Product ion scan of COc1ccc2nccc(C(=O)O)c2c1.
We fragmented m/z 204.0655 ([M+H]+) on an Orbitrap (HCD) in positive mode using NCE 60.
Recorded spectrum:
DOMINANT (>30%): 117.0572 [C8H7N+] 161.0473 [C9H7NO2+] | INTERMEDIATE (5-30%): 133.0522 158.0602 [C10H8NO+] | MINOR (<5%): 90.0463 132.0444 145.0523 [C9H7NO+] 149.0473 176.0710 [C10H10NO2+] 189.0425 [C10H7NO3+] 204.0661 [C11H10NO3+]
